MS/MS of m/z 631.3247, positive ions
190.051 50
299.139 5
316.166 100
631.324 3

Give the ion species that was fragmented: [2M+H]+. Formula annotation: C17H21N3O3. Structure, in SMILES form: NC1CN(C(=O)c2ccc3c(c2)C(=O)NCCO3)CC12CCC2. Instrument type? Bruker timsTOF Pro 2. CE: stepped 20/40/60 eV. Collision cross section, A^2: 255.5.
